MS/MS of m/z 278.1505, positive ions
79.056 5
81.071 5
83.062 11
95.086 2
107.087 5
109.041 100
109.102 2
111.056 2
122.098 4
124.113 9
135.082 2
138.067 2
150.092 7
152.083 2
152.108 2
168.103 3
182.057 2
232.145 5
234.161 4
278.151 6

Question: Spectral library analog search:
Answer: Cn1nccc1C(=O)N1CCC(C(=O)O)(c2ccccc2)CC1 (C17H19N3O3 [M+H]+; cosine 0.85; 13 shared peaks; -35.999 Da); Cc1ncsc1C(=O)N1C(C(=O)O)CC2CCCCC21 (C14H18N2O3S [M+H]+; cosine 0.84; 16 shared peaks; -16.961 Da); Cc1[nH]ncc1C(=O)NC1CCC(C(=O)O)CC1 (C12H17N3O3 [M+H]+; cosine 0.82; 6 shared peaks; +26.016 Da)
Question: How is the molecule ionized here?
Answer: [M+H]+
Question: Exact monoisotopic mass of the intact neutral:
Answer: 277.1426
Question: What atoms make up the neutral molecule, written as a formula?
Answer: C14H19N3O3
Question: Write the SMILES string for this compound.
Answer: Cn1nccc1C(=O)N1C(C(=O)O)CC2CCCCC21
Question: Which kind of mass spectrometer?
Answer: Bruker timsTOF Pro 2
Question: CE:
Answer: 40 eV
Question: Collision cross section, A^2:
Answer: 163.4
